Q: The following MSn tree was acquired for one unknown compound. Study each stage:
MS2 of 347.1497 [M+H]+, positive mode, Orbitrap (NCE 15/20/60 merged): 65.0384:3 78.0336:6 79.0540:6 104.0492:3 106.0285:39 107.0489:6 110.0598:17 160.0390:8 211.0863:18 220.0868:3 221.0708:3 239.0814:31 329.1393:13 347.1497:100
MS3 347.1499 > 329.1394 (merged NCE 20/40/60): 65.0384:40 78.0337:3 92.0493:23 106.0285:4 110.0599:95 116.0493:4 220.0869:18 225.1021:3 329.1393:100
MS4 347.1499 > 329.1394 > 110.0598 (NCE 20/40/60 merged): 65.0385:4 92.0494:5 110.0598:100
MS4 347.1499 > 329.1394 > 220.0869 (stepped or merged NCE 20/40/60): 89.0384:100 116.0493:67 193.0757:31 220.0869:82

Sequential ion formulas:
C20H19N4O2+ -(H2O)-> C20H17N4O+ -(C6H7NO)-> C14H10N3+
{"formula": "C20H18N4O2", "smiles": "Cc1ccnc(NC(=O)c2cccc(NC(=O)c3cccnc3)c2C)c1"}
